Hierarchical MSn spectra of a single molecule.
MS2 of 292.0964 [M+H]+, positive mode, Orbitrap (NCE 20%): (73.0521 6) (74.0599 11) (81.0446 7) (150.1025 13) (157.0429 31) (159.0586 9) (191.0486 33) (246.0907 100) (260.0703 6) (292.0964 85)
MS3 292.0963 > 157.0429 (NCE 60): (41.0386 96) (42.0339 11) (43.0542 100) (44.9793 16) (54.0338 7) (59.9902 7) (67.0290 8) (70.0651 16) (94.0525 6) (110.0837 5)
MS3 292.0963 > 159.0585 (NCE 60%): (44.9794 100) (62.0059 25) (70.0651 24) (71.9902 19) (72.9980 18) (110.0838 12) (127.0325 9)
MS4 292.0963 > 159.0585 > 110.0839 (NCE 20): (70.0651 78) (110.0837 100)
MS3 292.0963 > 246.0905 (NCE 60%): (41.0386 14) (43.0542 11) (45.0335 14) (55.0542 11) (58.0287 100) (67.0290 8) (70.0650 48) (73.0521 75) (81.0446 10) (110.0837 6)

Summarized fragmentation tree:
C10H18N3O5S+ -(C4H9NO4)-> C6H9N2OS+
C10H18N3O5S+ -(CH2O2)-> C9H16N3O3S+
Q: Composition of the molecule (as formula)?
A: C10H17N3O5S
Q: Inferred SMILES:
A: c1nc(C(C)C)[nH]c1S(=O)(=O)NC(COC)C(=O)O
